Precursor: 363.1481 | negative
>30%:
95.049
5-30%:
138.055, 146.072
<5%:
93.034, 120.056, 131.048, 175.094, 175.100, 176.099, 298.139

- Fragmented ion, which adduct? [M+HCOO]-
- Exact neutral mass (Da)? 318.1492
- Which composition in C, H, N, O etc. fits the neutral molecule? C16H19FN4O2
- Output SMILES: O=C(CCc1ccco1)NCC1CC(F)CN1c1cccnn1
- Which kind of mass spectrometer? Bruker timsTOF Pro 2
- Which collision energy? 40 eV
- CCS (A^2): 196.6
